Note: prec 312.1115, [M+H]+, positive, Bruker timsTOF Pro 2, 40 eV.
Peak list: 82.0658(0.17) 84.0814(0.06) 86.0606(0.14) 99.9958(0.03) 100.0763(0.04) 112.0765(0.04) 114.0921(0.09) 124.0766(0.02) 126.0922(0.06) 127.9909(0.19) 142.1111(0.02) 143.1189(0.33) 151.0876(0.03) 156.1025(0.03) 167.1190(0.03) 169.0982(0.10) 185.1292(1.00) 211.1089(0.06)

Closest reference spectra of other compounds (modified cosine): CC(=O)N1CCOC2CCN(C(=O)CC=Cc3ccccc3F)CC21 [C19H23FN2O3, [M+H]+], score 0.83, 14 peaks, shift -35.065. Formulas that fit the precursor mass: C15H13F4N3 (-1.1 ppm), C14H18ClN3O3 (+1.8 ppm), C12H17ClF3N3O (+9.6 ppm); 40 CHNOPSFCl formulas within 10 ppm. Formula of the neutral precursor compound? C14H18ClN3O3. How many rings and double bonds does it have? 7. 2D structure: CC(=O)N1CCOC2CCN(C(=O)c3cc(Cl)c[nH]3)CC21.
